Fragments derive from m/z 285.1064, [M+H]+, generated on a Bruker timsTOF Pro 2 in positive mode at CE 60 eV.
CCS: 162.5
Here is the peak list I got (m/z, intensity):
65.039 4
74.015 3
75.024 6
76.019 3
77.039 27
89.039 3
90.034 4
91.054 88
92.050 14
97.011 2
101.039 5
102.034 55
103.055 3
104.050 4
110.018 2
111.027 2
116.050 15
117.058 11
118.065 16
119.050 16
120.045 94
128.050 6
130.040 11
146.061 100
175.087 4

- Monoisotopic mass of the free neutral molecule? 284.0983
- Which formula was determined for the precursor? C16H17N2OS+
- Base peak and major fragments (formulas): 146.061 C9H8NO+; 120.045 C7H6NO+; 119.050 C8H7O+; 118.065 C8H8N+; 116.050 C8H6N+; 102.034 C7H4N+; 91.054 C7H7+; 77.039 C6H5+
- What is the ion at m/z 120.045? C7H6NO+
- Neutral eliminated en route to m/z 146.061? C7H9NS
- Substructure-indicative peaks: 77.039 = phenyl
- Which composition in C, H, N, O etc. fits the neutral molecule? C16H16N2OS
- What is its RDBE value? 10
- Which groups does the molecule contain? tertiary amine, nitrile, benzene ring, thiophene
- Proposed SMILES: N#Cc1ccccc1OCCN1CCc2sccc2C1
